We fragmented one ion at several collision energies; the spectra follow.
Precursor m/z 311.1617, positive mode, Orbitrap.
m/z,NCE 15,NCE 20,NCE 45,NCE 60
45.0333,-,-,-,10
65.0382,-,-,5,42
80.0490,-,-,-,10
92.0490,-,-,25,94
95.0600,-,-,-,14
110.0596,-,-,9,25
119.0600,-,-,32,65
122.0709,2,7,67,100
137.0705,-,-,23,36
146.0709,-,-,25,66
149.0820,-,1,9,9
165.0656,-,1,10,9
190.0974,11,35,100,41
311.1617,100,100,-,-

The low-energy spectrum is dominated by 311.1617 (C16H19N6O+), the high-energy spectrum by 122.0709 (C6H8N3+).
{"adduct": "[M+H]+", "formula": "C16H18N6O", "smiles": "O=C(c1cc(C2CC2)ncn1)N1CCN(c2ncccn2)CC1"}
